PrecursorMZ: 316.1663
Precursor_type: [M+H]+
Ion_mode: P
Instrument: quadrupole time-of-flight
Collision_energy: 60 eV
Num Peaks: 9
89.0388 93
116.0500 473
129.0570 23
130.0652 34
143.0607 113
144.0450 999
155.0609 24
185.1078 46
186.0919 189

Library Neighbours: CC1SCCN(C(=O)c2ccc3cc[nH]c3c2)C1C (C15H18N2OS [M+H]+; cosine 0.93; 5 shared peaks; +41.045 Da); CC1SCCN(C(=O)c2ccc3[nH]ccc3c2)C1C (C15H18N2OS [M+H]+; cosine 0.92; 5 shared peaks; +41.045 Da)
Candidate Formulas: C10H27ClN5O2P (-0.2 ppm), C8H23FN7O3P (+2.0 ppm), C17H21N3O3 (+2.3 ppm); 34 CHNOPSFCl formulas within 10 ppm
Formula: C17H21N3O3
Precursor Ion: C17H22N3O3+
Diagnostic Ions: 130.0652 = indolylmethyl (quinolinium)
Groups: amide, methoxy, carbamate, benzene ring, indole
Smiles: CCCn1cc(C(=O)NC2CN(C(=O)OC)C2)c2ccccc21
